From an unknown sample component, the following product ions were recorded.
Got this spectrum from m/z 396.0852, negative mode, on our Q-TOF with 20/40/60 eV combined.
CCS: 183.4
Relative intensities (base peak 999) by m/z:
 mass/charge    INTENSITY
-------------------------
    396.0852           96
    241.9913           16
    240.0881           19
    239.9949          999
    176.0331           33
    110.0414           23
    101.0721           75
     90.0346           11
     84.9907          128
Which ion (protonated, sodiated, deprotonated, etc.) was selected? [M-H]-. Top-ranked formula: C14H18F3N3O5S. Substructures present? amide, sulfonamide, benzene ring, trifluoromethyl. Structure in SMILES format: CNC(=O)CN(C)C(=O)CCNS(=O)(=O)c1ccc(OC(F)(F)F)cc1.
